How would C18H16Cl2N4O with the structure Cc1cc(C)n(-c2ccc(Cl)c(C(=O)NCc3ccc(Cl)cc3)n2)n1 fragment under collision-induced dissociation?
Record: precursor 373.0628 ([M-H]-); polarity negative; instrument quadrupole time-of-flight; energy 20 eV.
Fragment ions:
Large: 206.0495,138.0115,373.0634,166.0066
CCS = 193.5
